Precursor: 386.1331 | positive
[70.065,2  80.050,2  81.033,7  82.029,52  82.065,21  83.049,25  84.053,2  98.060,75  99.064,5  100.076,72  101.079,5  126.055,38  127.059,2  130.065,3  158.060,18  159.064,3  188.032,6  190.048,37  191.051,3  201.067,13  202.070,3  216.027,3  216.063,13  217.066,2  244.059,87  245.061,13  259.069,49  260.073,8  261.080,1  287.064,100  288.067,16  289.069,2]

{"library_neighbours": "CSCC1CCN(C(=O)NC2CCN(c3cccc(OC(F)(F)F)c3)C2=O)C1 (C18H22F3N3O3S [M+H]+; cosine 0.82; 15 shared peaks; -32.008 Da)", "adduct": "[M+H]+", "formula": "C17H18F3N3O4", "fragments": "287.064 C12H10F3N2O3+, 244.059 C11H9F3NO2+, 98.060 C5H8NO+", "smiles": "O=C1C(NC(=O)N2CC3CC2CO3)CCN1c1cccc(OC(F)(F)F)c1", "name": "(1R,4R)-N-{2-oxo-1-[3-(trifluoromethoxy)phenyl]pyrrolidin-3-yl}-2-oxa-5-azabicyclo[2.2.1]heptane-5-carboxamide", "instrument": "Bruker timsTOF Pro 2", "collision_energy": "40 eV", "ccs": "191.3"}
